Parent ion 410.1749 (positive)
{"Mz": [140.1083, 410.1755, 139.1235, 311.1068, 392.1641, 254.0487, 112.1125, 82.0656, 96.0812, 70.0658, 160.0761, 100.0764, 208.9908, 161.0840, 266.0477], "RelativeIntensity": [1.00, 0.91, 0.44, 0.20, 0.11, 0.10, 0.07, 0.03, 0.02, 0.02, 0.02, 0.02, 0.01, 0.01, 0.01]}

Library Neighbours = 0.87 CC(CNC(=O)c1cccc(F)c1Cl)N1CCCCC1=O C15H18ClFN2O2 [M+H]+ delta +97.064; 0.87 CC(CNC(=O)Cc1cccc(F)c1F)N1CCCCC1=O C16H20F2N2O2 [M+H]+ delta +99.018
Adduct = [M+H]+
Neutral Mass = 409.1671
Candidate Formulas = C19H27N3O5S (+1.2 ppm), C21H29FNO2PS (+8.7 ppm), C11H27F3N7O2PS (+9.7 ppm); 123 CHNOPSFCl formulas within 10 ppm
Formula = C19H27N3O5S
Smiles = CC(CNC(=O)c1ccc(S(=O)(=O)CC(=O)N(C)C)cc1)N1CCCCC1=O
Instrument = Bruker timsTOF Pro 2
Collision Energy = stepped 20/40/60 eV
Ccs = 186.6
